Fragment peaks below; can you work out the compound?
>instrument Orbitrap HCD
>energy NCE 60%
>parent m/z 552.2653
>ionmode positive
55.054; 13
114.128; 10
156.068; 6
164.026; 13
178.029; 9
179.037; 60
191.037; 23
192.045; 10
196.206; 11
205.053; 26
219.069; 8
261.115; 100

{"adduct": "[M+H]+", "formula": "C31H39Cl2N5", "smiles": "Clc1ccc2c(NCCCCCCN(C)CCCCCCNc3ccnc4cc(Cl)ccc34)ccnc2c1"}
